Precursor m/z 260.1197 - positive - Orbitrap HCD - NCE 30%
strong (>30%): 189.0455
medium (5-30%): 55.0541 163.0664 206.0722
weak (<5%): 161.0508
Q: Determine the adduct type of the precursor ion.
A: [M+H]+
Q: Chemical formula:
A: C14H14FN3O
Q: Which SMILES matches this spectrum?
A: O=C(NCC1CC1)c1cc(-c2ccn[nH]2)ccc1F
